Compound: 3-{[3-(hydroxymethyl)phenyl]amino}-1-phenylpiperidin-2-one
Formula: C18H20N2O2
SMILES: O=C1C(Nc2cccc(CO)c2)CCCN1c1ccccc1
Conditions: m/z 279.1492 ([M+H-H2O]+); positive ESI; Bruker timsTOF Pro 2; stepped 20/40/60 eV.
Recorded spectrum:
mz,intensity
77.039,99
91.054,96
104.050,101
106.066,231
115.054,93
117.059,156
130.066,177
132.081,89
143.074,309
144.081,999
146.097,688
158.097,214
233.109,64
251.155,352
261.139,148
279.149,115
CCS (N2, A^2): 161.7
